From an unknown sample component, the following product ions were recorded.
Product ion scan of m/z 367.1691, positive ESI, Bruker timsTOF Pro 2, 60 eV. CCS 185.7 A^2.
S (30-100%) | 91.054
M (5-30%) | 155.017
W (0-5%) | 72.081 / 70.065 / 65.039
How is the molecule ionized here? [M+H]+. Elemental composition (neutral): C18H26N2O4S. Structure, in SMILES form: c1cc(S(=O)(=O)NCCC(=O)N(CC2CCOC2)C2CC2)ccc1C.
